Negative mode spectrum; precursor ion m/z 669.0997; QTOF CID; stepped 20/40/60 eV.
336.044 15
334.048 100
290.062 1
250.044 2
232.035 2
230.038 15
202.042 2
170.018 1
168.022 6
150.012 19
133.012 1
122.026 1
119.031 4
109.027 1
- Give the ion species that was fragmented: [2M-H]-
- Which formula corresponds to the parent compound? C14H13ClF3NO3
- What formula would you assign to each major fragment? 230.038 C13H9ClNO-; 168.022 C8H7ClNO-
- Unsaturation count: 7
- Which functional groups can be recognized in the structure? carboxylic acid, amide, benzene ring, pyrrolidine, trifluoromethyl, aryl chloride
- Report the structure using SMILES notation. c1(C)cc(C(=O)N2CC(C(=O)O)C(C(F)(F)F)C2)ccc1Cl
